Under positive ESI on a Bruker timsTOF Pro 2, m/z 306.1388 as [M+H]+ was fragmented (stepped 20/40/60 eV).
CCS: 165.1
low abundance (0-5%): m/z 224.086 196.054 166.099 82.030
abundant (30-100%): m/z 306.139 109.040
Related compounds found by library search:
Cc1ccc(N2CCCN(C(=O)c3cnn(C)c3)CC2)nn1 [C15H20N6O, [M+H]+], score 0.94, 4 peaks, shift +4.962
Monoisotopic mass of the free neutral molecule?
305.1310
Formula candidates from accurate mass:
C15H25Cl2NO (+0.7 ppm), C14H19N5OS (+1.6 ppm), C9H14F3N9 (-3.0 ppm), C12H24N3O2PS (-3.8 ppm), C10H21F2NO7 (+9.6 ppm); 27 CHNOPSFCl formulas within 10 ppm
Chemical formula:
C14H19N5OS
Can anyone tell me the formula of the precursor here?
C14H20N5OS+
Annotated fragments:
224.086 C10H14N3OS+; 166.099 C8H12N3O+; 109.040 C5H5N2O+
Note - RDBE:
8
So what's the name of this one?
1-(4-methyl-1,3-thiazol-2-yl)-4-(1-methyl-1H-pyrazole-4-carbonyl)-1,4-diazepane
Best-matching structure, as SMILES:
Cc1csc(N2CCCN(C(=O)c3cnn(C)c3)CC2)n1
